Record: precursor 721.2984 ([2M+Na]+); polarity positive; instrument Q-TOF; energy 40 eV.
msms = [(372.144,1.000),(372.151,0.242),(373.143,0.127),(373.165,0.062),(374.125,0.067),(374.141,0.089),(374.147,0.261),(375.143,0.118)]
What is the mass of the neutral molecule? 349.1557. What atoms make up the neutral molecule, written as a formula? C18H24ClN3O2.
